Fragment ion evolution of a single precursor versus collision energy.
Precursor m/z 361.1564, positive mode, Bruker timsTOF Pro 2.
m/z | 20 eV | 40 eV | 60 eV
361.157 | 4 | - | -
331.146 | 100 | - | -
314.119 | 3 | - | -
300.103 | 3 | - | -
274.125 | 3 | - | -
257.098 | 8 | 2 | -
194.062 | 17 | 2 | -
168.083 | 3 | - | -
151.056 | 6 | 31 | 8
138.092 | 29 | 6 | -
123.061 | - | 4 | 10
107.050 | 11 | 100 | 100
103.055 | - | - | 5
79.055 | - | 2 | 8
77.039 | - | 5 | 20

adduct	[M+H]+
fragments	331.146 C18H20FN2O3+; 194.062 C10H9FNO2+; 151.056 C9H8FO+; 123.061 C8H8F+; 77.039 C6H5+
formula	C19H21FN2O4
smiles	CN(Cc1cccc(O)c1)C(=O)NCCc1cc(F)cc2c1OCOC2
name	1-[2-(6-fluoro-2,4-dihydro-1,3-benzodioxin-8-yl)ethyl]-3-[(3-hydroxyphenyl)methyl]-3-methylurea
